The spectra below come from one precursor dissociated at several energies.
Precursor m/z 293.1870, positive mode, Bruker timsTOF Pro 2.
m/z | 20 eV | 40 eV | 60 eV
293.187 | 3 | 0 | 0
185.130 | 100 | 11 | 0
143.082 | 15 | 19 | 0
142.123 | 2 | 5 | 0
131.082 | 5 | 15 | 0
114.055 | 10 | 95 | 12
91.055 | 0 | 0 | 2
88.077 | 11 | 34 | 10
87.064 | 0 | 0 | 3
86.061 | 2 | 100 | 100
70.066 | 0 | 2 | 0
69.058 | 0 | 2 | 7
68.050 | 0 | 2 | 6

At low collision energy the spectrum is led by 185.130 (C9H17N2O2+); at high energy, 86.061 (C4H8NO+) takes over.
ADDUCT: [M+H]+
FRAGMENTS: 185.130 C9H17N2O2+; 143.082 C6H11N2O2+; 131.082 C5H11N2O2+; 114.055 C5H8NO2+; 88.077 C4H10NO+; 86.061 C4H8NO+
FORMULA: C16H24N2O3
SMILES: CCC(CNC(=O)N1CCCCO1)Oc1ccccc1C
